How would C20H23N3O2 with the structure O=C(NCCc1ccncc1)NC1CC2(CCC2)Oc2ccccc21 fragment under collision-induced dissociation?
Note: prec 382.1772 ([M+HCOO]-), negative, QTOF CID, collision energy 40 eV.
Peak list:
92.049=10 C6H6N-;93.033=4 C6H5O-;118.030=5 C7H4NO-;120.044=9 C7H6NO-;160.074=7;160.077=19 C10H10NO-;188.108=100 C12H14NO-
Ion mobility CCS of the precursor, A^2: 197.4
